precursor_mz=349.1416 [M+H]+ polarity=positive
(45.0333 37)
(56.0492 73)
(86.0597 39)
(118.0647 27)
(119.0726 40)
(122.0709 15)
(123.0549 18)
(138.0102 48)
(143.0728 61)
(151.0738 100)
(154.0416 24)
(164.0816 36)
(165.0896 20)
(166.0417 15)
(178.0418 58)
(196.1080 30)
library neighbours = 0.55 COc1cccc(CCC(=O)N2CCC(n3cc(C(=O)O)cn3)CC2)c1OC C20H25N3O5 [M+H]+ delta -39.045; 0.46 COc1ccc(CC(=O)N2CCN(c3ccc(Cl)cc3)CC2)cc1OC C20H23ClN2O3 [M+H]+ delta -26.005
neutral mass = 348.1353
formula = C17H21ClN4O2
smiles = COCc1nc(OC)cc(N2CCN(c3cccc(Cl)c3)CC2)n1
instrument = Orbitrap ID-X
collision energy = NCE 60%
